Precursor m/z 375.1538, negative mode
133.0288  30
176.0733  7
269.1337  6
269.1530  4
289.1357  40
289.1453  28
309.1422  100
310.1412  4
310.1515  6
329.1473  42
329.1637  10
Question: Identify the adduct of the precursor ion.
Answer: [M+HCOO]-
Question: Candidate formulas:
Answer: C16H21F3N2O2 (+0.3 ppm), C17H25F2O2P (-1.3 ppm), C9H24FN6O4P (-7.5 ppm), C10H24ClFN6O3 (-8.0 ppm); 44 CHNOPSFCl formulas within 10 ppm
Question: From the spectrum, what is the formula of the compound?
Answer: C16H21F3N2O2
Question: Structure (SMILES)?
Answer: CC1(C)CN(CC(F)(F)F)CCN1C(=O)Cc1cccc(O)c1
Question: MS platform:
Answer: Bruker timsTOF Pro 2
Question: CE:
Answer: 40 eV
Question: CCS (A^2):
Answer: 179.5
